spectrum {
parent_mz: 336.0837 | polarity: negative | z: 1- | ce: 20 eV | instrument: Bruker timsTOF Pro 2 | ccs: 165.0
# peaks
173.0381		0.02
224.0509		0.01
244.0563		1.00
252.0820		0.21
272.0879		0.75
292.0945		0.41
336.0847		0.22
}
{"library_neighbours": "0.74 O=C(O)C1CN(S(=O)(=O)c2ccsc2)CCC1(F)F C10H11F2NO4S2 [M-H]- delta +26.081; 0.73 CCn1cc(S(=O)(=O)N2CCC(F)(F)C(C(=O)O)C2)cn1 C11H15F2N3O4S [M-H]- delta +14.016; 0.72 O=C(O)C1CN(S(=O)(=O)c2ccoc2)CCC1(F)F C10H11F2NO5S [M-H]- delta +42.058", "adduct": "[M-H]-", "neutral_mass": "337.0908", "formula": "C12H17F2N3O4S", "fragments": "292.0945 C11H16F2N3O2S-, 272.0879 C11H15FN3O2S-, 244.0563 C9H11FN3O2S-", "neutral_losses": "CO2 (carbon dioxide) to 292.0945", "rdbe": "5", "smiles": "S(=O)(=O)(c1cn(CC)c(C)n1)N1CCC(F)(F)C(C(=O)O)C1"}
